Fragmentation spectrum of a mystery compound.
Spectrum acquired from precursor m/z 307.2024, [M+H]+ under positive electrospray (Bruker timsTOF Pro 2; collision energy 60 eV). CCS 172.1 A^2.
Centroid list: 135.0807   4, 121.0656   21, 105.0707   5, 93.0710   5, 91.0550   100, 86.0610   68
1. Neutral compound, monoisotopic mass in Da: 306.1943
2. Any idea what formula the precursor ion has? C17H27N2O3+
3. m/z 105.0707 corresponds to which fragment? C8H9+
4. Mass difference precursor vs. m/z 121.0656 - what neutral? C9H18N2O2
5. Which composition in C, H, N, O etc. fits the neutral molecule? C17H26N2O3
6. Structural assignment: COc1ccccc1CC(C)(C)CNC(=O)C1COCCN1
7. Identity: N-{2-[(2-methoxyphenyl)methyl]-2-methylpropyl}morpholine-3-carboxamide
